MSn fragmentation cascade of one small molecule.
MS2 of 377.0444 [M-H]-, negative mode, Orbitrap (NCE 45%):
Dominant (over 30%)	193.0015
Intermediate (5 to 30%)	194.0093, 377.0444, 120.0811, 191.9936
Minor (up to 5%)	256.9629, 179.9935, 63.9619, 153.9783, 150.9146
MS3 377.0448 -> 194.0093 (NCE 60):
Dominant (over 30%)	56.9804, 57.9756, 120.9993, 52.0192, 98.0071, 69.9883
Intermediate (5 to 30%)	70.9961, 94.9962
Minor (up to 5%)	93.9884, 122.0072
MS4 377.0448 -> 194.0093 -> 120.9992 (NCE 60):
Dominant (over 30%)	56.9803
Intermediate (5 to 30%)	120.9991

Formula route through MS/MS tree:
C17H17N2O2S3- -(C8H9NO2S)-> C9H8NS2- -(C3H5S)-> C6H3NS-
Formula	C17H18N2O2S3
Smiles	CCc1ccccc1NS(=O)(=O)c1cc(-c2nc(C)cs2)sc1C
